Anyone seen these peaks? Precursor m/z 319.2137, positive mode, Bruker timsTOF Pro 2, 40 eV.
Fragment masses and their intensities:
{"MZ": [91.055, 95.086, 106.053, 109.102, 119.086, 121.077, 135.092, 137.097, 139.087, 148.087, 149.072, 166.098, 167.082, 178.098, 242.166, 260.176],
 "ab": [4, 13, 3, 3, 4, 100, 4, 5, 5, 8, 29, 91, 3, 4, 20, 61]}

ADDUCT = [M+H]+
FORMULA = C17H26N4O2
GROUPS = amide; pyridine
NAME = 3-cyclohexyl-3-{[4-(dimethylamino)pyridin-2-yl]formamido}propanamide
SMILES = C1(C(CC(N)=O)NC(=O)c2cc(N(C)C)ccn2)CCCCC1
